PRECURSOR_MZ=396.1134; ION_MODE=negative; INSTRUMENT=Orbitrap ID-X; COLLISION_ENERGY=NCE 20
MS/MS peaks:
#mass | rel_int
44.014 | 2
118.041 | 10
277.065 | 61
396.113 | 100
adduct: [M-H]-
formula: C19H19N5O3S
smiles: CC(NS(=O)(=O)c1cc2c3c(c1)CC(=O)N3CCC2)c1nnc2ccccn12
